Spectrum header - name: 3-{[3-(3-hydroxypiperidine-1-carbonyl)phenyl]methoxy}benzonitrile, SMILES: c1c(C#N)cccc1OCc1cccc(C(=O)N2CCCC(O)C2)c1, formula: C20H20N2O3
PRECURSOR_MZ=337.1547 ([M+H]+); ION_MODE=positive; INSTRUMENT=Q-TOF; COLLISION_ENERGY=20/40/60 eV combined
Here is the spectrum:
+++ [over 30%]: m/z 236.071; 118.042; 90.047; 337.155
++ [5 to 30%]: m/z 89.039; 319.144; 84.081
+ [up to 5%]: m/z 201.116; 208.077
Collision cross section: 176.2
